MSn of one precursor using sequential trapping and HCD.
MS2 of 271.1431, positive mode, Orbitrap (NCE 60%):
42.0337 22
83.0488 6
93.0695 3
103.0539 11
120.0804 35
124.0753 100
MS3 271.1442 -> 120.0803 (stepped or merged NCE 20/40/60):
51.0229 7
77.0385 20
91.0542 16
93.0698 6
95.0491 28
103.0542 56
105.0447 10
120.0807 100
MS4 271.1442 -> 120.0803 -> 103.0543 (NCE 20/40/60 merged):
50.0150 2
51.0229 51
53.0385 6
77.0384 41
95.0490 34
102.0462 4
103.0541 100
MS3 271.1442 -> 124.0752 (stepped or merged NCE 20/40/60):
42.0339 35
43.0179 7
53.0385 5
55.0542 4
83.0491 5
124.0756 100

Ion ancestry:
C16H19N2O2+ -(C8H9NO2)-> C8H10N+ -(H3N)-> C8H7+
C16H19N2O2+ -(C9H9NO)-> C7H10NO+
1. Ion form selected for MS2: [M+H]+
2. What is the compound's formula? C16H18N2O2
3. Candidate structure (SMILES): Cc1ccc(C2NC(Cc3ccccc3)C(=O)N2C)o1
